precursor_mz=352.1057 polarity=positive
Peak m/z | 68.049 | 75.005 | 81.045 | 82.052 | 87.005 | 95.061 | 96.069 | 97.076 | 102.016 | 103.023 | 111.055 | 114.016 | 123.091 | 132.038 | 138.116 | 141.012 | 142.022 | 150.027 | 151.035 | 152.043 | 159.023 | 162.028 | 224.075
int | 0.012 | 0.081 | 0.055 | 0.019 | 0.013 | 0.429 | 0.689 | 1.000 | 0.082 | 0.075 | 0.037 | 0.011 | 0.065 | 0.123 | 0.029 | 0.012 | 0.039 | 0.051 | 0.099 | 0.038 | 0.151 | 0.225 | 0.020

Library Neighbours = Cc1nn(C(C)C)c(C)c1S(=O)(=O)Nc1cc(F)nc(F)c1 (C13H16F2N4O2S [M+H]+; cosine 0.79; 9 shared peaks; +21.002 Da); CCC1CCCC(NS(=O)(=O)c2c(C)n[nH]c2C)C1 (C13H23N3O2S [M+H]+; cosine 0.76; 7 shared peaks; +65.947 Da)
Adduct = [M+H]+
Formula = C12H16F3N5O2S
Smiles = Cc1nn(C(C)C)c(C)c1S(=O)(=O)Nc1cc(C(F)(F)F)n[nH]1
Instrument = Bruker timsTOF Pro 2
Collision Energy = 60 eV
Ccs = 176.2
